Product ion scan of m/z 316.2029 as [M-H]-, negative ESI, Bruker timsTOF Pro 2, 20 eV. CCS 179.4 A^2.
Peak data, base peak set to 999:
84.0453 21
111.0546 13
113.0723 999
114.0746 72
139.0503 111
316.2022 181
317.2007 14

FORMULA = C18H27N3O2
SMILES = CCC(CC)C(NC(=O)NCC1CCC(=O)N1)c1ccccc1
